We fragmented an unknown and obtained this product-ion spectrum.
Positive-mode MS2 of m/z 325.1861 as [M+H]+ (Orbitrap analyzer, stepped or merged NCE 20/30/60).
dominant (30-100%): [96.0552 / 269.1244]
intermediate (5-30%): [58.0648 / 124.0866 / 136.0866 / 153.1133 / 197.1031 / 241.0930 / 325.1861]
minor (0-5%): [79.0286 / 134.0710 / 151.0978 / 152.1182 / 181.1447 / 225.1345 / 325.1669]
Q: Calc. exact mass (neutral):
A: 324.1798
Q: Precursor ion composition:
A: C15H25N4O4+
Q: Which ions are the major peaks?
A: 269.1244 C11H17N4O4+; 241.0930 C9H13N4O4+; 197.1031 C8H13N4O2+; 153.1133 C7H13N4+; 136.0866 C7H10N3+; 124.0866 C6H10N3+; 96.0552 C4H6N3+; 58.0648 C3H8N+
Q: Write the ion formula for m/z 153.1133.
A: C7H13N4+
Q: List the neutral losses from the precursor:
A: C4H8 (butene) to 269.1244
Q: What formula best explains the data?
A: C15H24N4O4
Q: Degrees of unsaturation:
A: 6
Q: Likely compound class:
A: Pyrrolopyrazoles
Q: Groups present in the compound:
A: carbamate, pyrazole
Q: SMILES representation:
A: CCOC(=O)n1nc(N)c2c1C(C)(C)N(C(=O)OC(C)(C)C)C2
